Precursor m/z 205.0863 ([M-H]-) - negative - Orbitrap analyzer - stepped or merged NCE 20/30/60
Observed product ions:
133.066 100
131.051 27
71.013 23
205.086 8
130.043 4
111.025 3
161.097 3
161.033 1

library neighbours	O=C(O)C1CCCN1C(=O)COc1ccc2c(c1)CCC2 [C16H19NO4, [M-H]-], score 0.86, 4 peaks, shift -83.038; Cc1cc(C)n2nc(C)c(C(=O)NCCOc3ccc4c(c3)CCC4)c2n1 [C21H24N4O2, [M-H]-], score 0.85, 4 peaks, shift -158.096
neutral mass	206.0943
formula	C12H14O3
fragments	133.066 C9H9O-, 131.051 C9H7O-, 130.043 C9H6O-, 71.013 C3H3O2-
rdbe	6
smiles	c1(OC(C)C(=O)O)ccc2c(c1)CCC2
name	2-(2,3-dihydro-1H-inden-5-yloxy)propanoic acid
